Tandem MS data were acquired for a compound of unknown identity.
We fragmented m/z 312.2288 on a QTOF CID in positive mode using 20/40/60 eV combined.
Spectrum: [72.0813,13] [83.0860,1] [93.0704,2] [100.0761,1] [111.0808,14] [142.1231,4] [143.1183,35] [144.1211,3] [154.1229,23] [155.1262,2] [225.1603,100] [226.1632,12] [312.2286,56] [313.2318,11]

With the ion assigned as [M+H]+, the free molecule has mass 312.2288 - 1.0073 = 311.2215.
Even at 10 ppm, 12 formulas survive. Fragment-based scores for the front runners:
C9H29N9OS -0.2 ppm, 25%
C16H29N3O3 +2.0 ppm, 88%
C10H30N7O2P +5.3 ppm, 70%
C9H26FN9O2 +7.0 ppm, 70%
Note: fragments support C16H29N3O3 best. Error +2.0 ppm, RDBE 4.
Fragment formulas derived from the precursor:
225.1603 C12H21N2O2+, loss of C4H9NO
154.1229 C9H16NO+, loss of C7H14N2O2
143.1183 C7H15N2O+, loss of C9H15NO2
142.1231 C8H16NO+, loss of C8H14N2O2
111.0808 C7H11O+, loss of C9H19N3O2
72.0813 C4H10N+, loss of C12H20N2O3
Portions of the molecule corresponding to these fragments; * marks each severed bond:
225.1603 *CN(C)CC(=O)N1CCC2(CCCOC2)C1
143.1183 *CN(C)CC(=O)NC(C)C
142.1231 *N1CCC2(CCCOC2)C1
Annotation: O=C(CN(C)CC(=O)NC(C)C)N1CCC2(CCCOC2)C1, C16H29N3O3
